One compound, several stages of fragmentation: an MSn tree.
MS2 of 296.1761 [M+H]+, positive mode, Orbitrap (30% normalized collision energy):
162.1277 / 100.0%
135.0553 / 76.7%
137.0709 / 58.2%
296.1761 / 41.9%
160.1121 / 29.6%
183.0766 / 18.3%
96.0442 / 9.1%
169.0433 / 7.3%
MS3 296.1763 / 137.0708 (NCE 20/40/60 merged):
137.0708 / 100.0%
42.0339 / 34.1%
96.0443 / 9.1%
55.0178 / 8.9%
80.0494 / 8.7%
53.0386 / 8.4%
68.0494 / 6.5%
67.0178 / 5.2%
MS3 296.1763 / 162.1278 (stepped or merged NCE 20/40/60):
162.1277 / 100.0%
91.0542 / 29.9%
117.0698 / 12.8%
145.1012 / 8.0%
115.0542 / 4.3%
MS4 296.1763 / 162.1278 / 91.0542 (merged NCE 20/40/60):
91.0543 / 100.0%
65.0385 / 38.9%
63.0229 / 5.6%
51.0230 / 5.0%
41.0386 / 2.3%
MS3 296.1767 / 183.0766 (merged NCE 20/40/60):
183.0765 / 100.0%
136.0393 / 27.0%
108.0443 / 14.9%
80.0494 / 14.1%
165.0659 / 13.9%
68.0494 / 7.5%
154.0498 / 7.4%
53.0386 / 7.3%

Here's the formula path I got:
C18H22N3O+, minus C11H13N gives C7H9N2O+
C18H22N3O+, minus C7H6N2O gives C11H16N+, minus C4H9N gives C7H7+
1. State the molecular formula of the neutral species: C18H21N3O
2. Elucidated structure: Cc1ncc(C(=O)N2CCC(Cc3ccccc3)C2)c(C)n1
